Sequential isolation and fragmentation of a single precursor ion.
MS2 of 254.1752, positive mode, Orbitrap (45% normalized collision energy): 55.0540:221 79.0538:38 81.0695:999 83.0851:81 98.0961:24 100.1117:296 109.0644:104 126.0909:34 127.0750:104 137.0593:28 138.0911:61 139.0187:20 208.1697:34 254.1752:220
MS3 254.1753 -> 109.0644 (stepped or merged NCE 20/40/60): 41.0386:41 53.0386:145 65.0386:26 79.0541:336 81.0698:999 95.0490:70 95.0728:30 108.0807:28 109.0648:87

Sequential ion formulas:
C14H24NO3+ -(C7H15NO2)-> C7H9O+
Precursor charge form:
[M+H]+
Proposed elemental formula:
C14H23NO3
What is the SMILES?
C1(C)CC(C)N(C(=O)C2CCC(C(=O)O)CC2)C1
